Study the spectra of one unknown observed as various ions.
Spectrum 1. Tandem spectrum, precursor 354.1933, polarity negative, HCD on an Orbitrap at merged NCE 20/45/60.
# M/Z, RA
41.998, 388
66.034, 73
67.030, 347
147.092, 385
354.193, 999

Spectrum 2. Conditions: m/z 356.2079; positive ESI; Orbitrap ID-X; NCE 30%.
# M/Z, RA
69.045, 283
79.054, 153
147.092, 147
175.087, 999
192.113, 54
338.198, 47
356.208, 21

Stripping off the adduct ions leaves 355.2006 from 354.1933 as [M-H]-, 355.2006 from 356.2079 as [M+H]+.
Q: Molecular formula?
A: C19H25N5O2
Q: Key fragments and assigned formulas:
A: from the [M+H]+ precursor, 192.113 C10H14N3O+, 175.087 C10H11N2O+, 147.092 C9H11N2+, 79.054 C6H7+, 69.045 C3H5N2+
Q: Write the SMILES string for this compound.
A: Cc1nc(C2CC2)nc(C)c1C(=O)NC1CC(Cn2cccn2)CC1O
